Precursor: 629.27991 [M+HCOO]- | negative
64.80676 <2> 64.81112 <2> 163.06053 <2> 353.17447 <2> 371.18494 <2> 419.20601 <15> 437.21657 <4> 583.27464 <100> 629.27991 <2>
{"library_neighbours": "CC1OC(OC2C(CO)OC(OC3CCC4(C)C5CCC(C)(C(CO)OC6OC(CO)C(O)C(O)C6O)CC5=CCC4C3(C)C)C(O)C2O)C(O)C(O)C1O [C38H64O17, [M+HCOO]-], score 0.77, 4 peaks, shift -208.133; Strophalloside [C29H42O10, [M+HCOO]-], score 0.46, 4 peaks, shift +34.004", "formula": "C29H44O12", "class": "Steroid lactones", "np_class": "Terpenoids > Steroids > Cardenolides", "groups": "lactone; alcohol; glycoside; steroid-type tetracycle", "smiles": "C1(O)C(OC2CC(O)C3(CO)C4C(O)CC5(C)C(C6=CC(=O)OC6)CCC5(O)C4CCC3(O)C2)OC(C)C(O)C1O", "name": "ouabain", "reported_from": "Strophanthus kombe, Strophanthus gratus, Acokanthera schimperi, Acokanthera oppositifolia", "instrument": "Orbitrap ID-X", "collision_energy": "NCE 20"}
